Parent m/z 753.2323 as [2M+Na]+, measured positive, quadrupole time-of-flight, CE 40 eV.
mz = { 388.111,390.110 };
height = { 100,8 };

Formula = C17H20FN3O3S
